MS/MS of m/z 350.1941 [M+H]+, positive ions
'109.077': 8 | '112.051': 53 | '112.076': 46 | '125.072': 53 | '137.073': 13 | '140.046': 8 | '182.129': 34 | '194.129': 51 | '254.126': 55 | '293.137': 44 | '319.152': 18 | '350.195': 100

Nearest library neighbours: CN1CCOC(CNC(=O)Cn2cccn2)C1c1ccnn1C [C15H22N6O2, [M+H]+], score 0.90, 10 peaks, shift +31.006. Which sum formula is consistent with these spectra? C15H23N7O3. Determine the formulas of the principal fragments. 254.126 C10H16N5O3+, 194.129 C10H16N3O+, 125.072 C6H9N2O+, 112.076 C6H10NO+, 112.051 C4H6N3O+. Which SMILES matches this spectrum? CN1CCOC(CNC(=O)Cn2ncn(C)c2=O)C1c1ccnn1C. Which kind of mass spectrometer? Bruker timsTOF Pro 2. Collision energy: 20/40/60 eV combined. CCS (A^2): 175.0.
